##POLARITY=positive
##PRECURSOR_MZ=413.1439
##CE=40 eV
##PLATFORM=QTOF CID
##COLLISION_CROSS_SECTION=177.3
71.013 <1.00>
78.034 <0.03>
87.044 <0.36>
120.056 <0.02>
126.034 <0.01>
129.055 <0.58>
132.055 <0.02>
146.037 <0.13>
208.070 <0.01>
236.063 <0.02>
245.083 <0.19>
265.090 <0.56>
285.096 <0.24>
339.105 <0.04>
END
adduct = [M+H]+
formula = C18H19F3N4O4
fragments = 285.096 C12H12F3N4O+, 265.090 C12H11F2N4O+, 245.083 C12H10FN4O+, 129.055 C6H9O3+, 87.044 C4H7O2+, 71.013 C3H3O2+
smiles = O=C(CC1OCCCO1)N1CCC(c2nc(-c3ccccn3)no2)(C(F)(F)F)C1
